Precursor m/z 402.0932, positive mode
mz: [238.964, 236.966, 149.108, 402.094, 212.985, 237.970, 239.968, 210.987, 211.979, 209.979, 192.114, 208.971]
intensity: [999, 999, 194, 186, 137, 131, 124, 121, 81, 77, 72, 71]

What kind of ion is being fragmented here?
[M+H]+
What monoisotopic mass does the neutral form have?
401.0851
Molecular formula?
C18H20BrN5O
Note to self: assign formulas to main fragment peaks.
236.966 C9H6BrN2O+; 210.987 C8H8BrN2+; 149.108 C9H13N2+
Compound:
4-(1-{6-bromo-2-methylimidazo[1,2-a]pyridine-3-carbonyl}pyrrolidin-2-yl)-1,3-dimethyl-1H-pyrazole
Suggested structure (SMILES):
Cc1nn(C)cc1C1CCCN1C(=O)c1c(C)nc2ccc(Br)cn12
MS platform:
Bruker timsTOF Pro 2
Collision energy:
40 eV
Collision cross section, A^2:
178.8
